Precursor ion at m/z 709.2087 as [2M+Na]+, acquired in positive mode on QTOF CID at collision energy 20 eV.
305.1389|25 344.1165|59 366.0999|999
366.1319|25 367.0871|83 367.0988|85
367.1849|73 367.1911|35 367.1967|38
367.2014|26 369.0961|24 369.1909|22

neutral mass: 343.1103
formula: C16H17N5O2S
